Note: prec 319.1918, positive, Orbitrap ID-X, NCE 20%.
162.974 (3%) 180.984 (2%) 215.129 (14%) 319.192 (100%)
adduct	[M+H]+
formula	C20H22N4
class	Organoheterocyclic compounds > Diazanaphthalenes > Benzodiazines
groups	benzene ring, pyrrolidine, pyrimidine
smiles	c1cccc(C(C)Nc2nc(N3CCCC3)nc3ccccc23)c1
name	importazole
